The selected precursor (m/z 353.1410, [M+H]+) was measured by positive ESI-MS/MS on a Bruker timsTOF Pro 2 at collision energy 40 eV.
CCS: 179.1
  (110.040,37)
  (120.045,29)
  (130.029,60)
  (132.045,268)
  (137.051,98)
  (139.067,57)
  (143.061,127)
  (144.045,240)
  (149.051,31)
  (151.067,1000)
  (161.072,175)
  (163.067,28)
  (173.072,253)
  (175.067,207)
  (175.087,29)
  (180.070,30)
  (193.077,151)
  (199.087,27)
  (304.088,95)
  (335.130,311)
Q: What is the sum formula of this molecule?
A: C19H17FN4O2
Q: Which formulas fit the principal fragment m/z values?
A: 335.130 C19H16FN4O+; 193.077 C10H10FN2O+; 175.067 C10H8FN2+; 151.067 C8H8FN2+; 144.045 C9H6NO+
Q: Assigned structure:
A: Cn1c(CN2CCC(=O)Nc3cc(F)ccc32)nc2ccccc2c1=O
